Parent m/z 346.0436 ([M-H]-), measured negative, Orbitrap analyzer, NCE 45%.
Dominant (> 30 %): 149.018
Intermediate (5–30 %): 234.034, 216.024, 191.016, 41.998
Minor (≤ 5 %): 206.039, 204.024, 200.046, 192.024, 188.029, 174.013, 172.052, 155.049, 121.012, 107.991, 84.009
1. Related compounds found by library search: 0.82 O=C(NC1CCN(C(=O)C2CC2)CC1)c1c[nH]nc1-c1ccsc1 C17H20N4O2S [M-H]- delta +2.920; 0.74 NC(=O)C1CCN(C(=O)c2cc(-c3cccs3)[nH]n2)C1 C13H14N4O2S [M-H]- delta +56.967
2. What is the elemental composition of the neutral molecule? C16H14ClN3O2S
3. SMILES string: c1(C(=O)NCC(O)c2cccc(Cl)c2)cn[nH]c1-c1ccsc1
